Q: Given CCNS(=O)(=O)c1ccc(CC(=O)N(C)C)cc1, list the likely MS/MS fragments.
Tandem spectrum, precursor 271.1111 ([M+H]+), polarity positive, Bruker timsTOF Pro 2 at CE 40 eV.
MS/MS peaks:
72.0445 250 / 77.0383 38 / 79.9800 358 / 82.0654 26 / 89.0382 86 /
91.0546 507 / 93.0698 41 / 94.0656 173 / 106.0648 58 / 108.0120 49 /
118.0652 115 / 119.0501 129 / 119.0732 107 / 132.0812 85 / 134.0969 498 /
144.0811 30 / 146.0615 28 / 147.0687 83 / 162.0920 999 / 164.1063 94
Ion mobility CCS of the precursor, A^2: 167.6
